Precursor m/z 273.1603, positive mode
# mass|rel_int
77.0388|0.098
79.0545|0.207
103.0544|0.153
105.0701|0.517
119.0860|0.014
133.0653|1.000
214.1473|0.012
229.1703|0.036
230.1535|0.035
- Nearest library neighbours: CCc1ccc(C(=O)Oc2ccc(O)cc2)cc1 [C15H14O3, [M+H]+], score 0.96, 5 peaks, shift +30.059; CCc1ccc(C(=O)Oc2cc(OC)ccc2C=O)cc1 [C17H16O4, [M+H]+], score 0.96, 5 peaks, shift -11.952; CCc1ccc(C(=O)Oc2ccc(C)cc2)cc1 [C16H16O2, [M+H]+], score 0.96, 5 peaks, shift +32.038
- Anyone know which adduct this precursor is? [M+H-NH3]+
- Monoisotopic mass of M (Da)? 289.1790
- Formula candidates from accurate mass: C16H23N3O2 (+1.9 ppm), C13H24FN3O3 (-2.1 ppm), C15H28ClNO2 (-4.4 ppm), C9H20FN9O (+7.2 ppm), C13H27N3O2S (-9.8 ppm); 9 CHNOPSFCl formulas within 10 ppm
- What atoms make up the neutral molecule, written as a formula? C16H23N3O2
- Which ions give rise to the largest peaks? 133.0653 C9H9O+; 105.0701 C8H9+; 79.0545 C6H7+
- Characteristic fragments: 77.0388 = phenyl
- Give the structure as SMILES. O=C(c1ccc(CC)cc1)N1CCCCC1CNC(N)=O
- Compound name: {[1-(4-ethylbenzoyl)piperidin-2-yl]methyl}urea
- MS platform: Bruker timsTOF Pro 2
- Which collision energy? 40 eV
- Collision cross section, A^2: 165.5
